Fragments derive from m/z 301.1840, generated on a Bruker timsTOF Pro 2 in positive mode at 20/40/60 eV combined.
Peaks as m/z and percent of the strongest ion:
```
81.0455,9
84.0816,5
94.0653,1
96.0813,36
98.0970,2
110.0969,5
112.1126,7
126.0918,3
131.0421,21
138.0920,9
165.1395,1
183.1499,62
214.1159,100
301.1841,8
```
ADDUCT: [M+H]+
FORMULA: C14H22F2N4O
SMILES: CCNC(=O)CC1CCCCN1Cc1nccn1C(F)F
